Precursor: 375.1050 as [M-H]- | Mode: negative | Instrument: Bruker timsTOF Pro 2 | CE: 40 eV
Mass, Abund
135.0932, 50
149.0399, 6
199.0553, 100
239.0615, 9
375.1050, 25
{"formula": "C16H17FN6O2S", "precursor_ion": "C16H16FN6O2S-", "groups": "sulfonamide; benzene ring; imidazole; aryl fluoride", "smiles": "CC1CCCc2nc(S(=O)(=O)Nc3ncn(-c4ccc(F)cc4)n3)cn21"}
